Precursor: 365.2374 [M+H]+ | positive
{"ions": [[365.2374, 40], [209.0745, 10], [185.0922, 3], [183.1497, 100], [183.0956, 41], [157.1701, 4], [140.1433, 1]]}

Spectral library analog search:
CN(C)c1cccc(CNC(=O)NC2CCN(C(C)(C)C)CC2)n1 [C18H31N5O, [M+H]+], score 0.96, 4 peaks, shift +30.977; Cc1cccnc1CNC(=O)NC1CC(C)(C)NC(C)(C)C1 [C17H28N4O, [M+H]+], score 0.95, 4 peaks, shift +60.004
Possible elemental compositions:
C19H32N4OS (+1.2 ppm), C17H34FN2O3P (+2.8 ppm), C15H32N4O6 (-5.7 ppm), C19H29FN4O2 (+7.3 ppm), C9H27F3N10O2 (+8.4 ppm); 28 CHNOPSFCl formulas within 10 ppm
What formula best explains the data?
C19H32N4OS
Q: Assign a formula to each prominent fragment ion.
209.0745 C10H13N2OS+; 183.1497 C10H19N2O+; 183.0956 C9H15N2S+; 157.1701 C9H21N2+
Which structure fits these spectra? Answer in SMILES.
CC(C)CN1CCC(NC(=O)NCCc2nc3c(s2)CCCC3)CC1
Instrument:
Bruker timsTOF Pro 2
Collision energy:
20 eV
Collision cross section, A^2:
193.7
